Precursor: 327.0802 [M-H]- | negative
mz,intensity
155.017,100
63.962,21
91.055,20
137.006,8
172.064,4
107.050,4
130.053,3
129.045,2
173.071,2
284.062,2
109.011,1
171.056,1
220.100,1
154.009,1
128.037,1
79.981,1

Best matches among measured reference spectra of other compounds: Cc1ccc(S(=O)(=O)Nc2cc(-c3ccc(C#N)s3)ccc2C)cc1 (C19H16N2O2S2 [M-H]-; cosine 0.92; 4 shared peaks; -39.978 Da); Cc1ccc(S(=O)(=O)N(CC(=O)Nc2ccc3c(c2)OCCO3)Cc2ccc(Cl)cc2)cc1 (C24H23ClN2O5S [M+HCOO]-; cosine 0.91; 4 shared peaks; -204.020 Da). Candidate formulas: C17H16N2O3S (-2.1 ppm), C9H18ClFN6O2S (-3.0 ppm), C12H19F3N2OS2 (-4.9 ppm); 42 CHNOPSFCl formulas within 5 ppm. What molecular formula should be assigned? C17H16N2O3S. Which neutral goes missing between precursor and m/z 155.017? C10H8N2O. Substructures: aniline nitrogen; sulfonamide; benzene ring. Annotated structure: Cc1ncc(-c2ccc(NS(=O)(=O)c3ccccc3C)cc2)o1. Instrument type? Orbitrap ID-X. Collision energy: NCE 60%.
